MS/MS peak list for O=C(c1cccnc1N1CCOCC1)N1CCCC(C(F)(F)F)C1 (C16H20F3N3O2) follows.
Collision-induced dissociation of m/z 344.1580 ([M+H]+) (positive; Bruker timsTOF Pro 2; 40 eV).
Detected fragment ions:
M/Z,I(rel),label
92.050,5,C6H6N+
133.076,12,C8H9N2+
135.092,2,C8H11N2+
145.076,33,C9H9N2+
147.056,4,C8H7N2O+
161.071,100,C9H9N2O+
163.085,5,C9H11N2O+
173.071,5,C10H9N2O+
191.082,23,C10H11N2O2+
Ion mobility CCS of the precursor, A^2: 173.6
